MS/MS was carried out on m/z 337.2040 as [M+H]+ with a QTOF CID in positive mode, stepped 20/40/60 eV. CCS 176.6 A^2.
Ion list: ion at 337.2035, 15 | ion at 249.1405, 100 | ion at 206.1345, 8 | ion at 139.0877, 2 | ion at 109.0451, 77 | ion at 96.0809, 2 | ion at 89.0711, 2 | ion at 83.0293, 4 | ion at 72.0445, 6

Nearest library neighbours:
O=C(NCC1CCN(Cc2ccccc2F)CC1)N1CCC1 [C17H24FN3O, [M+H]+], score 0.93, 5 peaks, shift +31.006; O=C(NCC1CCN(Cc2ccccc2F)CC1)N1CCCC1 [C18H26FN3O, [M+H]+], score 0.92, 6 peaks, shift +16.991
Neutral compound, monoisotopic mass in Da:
336.1962
Neutral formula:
C17H25FN4O2
Annotate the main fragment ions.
249.1405 C14H18FN2O+; 206.1345 C13H17FN+; 109.0451 C7H6F+; 72.0445 C3H6NO+
Determine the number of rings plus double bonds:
7
Suggested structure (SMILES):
NC(=O)CCNC(=O)NCC1CCN(Cc2ccccc2F)CC1
